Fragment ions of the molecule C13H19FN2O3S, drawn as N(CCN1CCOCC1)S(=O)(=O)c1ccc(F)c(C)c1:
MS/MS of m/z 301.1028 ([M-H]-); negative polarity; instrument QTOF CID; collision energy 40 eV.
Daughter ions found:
{63.9616, 4} (O2S-) | {109.0467, 28} (C7H6F-) | {124.0570, 13} | {173.0081, 100} (C7H6FO2S-) | {188.0189, 27} (C7H7FNO2S-) |
{271.0949, 2} (C12H16FN2O2S-) | {301.1016, 7} (C13H18FN2O3S-)
